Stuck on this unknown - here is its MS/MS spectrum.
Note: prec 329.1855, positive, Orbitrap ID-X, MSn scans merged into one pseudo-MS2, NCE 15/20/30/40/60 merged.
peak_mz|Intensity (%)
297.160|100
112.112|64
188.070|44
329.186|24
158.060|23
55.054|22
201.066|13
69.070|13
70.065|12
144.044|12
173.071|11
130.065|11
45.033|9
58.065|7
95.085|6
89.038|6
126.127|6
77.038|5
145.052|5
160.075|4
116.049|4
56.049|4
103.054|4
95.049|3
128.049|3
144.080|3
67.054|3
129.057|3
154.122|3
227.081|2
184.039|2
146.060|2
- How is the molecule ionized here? [M+H]+
- Formula: C19H24N2O3
- Substructures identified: ester, amide, methoxy, benzene ring, indole, piperidine
- Annotated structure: COC(=O)c1cn(CC(=O)N2C(C)CCCC2C)c2ccccc12
